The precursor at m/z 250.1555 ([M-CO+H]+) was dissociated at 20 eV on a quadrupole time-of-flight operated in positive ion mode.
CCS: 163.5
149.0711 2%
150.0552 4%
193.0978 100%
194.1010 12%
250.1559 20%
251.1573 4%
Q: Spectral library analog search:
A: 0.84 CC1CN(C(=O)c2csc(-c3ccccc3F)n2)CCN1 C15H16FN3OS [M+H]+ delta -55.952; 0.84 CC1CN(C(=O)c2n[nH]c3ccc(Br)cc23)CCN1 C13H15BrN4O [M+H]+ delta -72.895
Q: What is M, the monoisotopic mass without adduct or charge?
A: 277.1426
Q: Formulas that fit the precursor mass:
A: C14H19N3O3 (+1.8 ppm), C12H24NO4P (-4.2 ppm), C8H20N7O2P (+5.5 ppm); 11 CHNOPSFCl formulas within 10 ppm
Q: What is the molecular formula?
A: C14H19N3O3
Q: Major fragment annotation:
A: 193.0978 C10H13N2O2+, 150.0552 C8H8NO2+
Q: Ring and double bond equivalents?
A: 7
Q: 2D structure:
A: CC1(C)C(=O)NCCN1C(=O)c1coc(CC2CC2)n1
Q: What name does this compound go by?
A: 4-[2-(cyclopropylmethyl)-1,3-oxazole-4-carbonyl]-3,3-dimethylpiperazin-2-one
